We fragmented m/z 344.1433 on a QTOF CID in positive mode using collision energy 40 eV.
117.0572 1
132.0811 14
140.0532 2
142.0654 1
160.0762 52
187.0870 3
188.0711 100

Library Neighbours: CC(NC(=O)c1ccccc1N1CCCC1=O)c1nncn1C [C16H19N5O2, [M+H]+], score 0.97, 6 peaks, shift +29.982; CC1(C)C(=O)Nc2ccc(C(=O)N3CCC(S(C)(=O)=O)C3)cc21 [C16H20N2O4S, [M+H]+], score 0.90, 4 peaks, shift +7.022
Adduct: [M+H]+
Candidate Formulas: C10H23ClFN7OS (+0.8 ppm), C18H21N3O2S (+1.7 ppm), C16H23FNO4P (+3.4 ppm), C15H22ClF4NO (+10.0 ppm); 59 CHNOPSFCl formulas within 10 ppm
Formula: C18H21N3O2S
Groups: amide; lactam; benzene ring; thiazole
Smiles: c1sc(C(CC)NC(=O)c2ccccc2N2CCCC2=O)nc1C
